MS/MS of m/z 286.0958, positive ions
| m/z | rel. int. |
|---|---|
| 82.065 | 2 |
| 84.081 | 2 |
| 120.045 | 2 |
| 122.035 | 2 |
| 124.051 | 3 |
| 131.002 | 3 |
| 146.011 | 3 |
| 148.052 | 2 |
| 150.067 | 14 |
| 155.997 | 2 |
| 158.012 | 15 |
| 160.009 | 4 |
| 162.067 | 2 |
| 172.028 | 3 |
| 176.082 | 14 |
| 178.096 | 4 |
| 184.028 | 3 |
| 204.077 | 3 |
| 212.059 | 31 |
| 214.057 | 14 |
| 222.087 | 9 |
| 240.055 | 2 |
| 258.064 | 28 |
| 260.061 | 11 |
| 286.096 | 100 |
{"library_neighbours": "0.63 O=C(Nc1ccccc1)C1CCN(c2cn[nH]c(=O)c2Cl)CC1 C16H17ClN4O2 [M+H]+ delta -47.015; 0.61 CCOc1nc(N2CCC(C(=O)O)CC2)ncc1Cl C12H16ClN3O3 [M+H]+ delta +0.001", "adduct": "[M+H]+", "formula": "C12H16ClN3O3", "fragments": "258.064 C10H13ClN3O3+, 212.059 C9H11ClN3O+, 176.082 C9H10N3O+, 158.012 C5H5ClN3O+, 150.067 C7H8N3O+", "groups": "ester, piperidine, aryl chloride", "smiles": "CCOC(=O)C1CCCN(c2cn[nH]c(=O)c2Cl)C1", "name": "ethyl 1-(5-chloro-6-oxo-1,6-dihydropyridazin-4-yl)piperidine-3-carboxylate", "instrument": "Bruker timsTOF Pro 2", "collision_energy": "20/40/60 eV combined", "ccs": "159.6"}
